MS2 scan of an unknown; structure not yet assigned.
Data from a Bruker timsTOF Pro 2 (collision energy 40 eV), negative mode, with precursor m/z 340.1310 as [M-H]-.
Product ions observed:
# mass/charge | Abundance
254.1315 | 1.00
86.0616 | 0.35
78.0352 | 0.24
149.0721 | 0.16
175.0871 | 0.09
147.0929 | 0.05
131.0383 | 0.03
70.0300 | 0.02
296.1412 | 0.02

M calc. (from [M-H]-): 340.1310 + 1.0073 = 341.1383 Da
Mass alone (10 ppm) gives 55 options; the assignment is C18H19N3O4, error +2.1 ppm, RDBE 11.
Fragments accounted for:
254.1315 C15H16N3O-, loss of C3H2O3
175.0871 C10H11N2O-, loss of C8H7NO3
147.0929 C9H11N2-, loss of C9H7NO4
86.0616 C4H8NO-, loss of C14H10N2O3
78.0352 C5H4N-, loss of C13H14N2O4
Which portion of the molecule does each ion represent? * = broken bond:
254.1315 *c1ccc(C(=O)Nc2ccccc2CN(*)CC)cn1
147.0929 *Nc1ccccc1CN(*)CC
86.0616 *N(CC)C(C)=O
78.0352 *c1ccc(*)nc1
What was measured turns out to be CCN(Cc1ccccc1NC(=O)c1ccc(C(=O)O)nc1)C(C)=O, i.e. C18H19N3O4.
